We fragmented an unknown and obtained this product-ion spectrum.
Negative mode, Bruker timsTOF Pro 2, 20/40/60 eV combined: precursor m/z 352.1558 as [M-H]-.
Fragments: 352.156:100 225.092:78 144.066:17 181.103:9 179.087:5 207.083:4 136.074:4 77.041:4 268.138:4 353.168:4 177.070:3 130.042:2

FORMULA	C21H23NO4
SMILES	O=C(O)CC1CN(C(=O)CC(c2ccccc2)c2ccccc2)CCO1
